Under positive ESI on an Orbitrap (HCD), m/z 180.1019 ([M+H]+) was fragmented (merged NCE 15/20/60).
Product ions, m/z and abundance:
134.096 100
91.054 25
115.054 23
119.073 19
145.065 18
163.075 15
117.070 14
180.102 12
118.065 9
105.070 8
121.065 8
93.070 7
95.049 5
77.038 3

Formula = C10H13NO2
Smiles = Cc1ccc(CC(N)C(=O)O)cc1
